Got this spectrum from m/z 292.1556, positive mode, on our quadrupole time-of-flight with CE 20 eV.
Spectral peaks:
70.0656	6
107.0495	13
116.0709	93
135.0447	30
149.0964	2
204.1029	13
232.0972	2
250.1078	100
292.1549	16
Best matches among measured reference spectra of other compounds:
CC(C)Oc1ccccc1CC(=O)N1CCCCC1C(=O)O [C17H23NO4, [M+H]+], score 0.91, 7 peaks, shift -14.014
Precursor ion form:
[M+H]+
MONOISOTOPIC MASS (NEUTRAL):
291.1471
Give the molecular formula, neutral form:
C16H21NO4
Annotated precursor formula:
C16H22NO4+
What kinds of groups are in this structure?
carboxylic acid, amide, benzene ring, pyrrolidine
Structure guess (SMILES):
CC(C)Oc1ccccc1CC(=O)N1CCCC1C(=O)O
